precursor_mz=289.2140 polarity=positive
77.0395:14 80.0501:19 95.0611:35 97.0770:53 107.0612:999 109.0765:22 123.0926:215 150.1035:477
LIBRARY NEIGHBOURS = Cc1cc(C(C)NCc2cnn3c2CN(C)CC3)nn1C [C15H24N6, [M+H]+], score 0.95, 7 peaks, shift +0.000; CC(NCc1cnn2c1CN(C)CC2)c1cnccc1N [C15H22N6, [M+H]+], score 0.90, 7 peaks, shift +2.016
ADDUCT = [M+H]+
FORMULA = C15H24N6
SMILES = CCn1ccnc1C(C)NCc1cnn2c1CN(C)CC2
INSTRUMENT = Bruker timsTOF Pro 2
COLLISION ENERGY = 40 eV
CCS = 162.2
